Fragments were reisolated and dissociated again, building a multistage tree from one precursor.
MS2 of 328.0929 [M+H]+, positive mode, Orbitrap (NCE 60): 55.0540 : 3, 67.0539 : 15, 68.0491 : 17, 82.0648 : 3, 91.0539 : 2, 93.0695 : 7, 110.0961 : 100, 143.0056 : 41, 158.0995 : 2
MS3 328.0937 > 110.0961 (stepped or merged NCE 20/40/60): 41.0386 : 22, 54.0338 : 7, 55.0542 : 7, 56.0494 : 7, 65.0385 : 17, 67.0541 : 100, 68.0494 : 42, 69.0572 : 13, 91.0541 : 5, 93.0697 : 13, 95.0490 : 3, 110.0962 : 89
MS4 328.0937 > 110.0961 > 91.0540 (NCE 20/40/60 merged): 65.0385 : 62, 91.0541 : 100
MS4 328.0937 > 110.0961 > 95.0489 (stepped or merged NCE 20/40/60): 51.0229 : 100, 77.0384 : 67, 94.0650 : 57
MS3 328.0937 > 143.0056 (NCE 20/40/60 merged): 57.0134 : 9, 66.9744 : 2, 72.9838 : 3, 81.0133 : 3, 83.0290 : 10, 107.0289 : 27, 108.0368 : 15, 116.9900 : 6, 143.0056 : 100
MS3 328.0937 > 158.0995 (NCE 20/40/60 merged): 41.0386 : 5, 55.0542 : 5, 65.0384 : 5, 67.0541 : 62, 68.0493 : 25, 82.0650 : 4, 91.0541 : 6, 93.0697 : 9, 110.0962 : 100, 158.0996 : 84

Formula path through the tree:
C16H20ClFNOS+ -(C9H8ClFOS)-> C7H12N+ -(H5N)-> C7H7+
C16H20ClFNOS+ -(C9H15NOS)-> C7H5ClF+
C16H20ClFNOS+ -(C8H4ClFO)-> C8H16NS+
Neutral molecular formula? C16H19ClFNOS. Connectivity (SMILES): CSC1CC2CCC(C1)N2C(=O)Cc1c(F)cccc1Cl.
